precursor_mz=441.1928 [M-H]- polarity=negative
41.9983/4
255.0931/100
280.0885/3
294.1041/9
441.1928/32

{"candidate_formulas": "C16H32FN4O7P (+1.8 ppm), C19H23FN10O2 (+2.6 ppm), C23H27FN4O4 (-3.5 ppm); 75 CHNOPSFCl formulas within 5 ppm", "formula": "C23H27FN4O4", "precursor_ion": "C23H26FN4O4-", "fragments": "41.9983 CNO-", "smiles": "Cc1[nH]c(C=C2C(=O)Nc3ccc(F)cc32)c(C)c1C(=O)NCC(O)CN1CCOCC1", "instrument": "Orbitrap ID-X", "collision_energy": "NCE 45"}
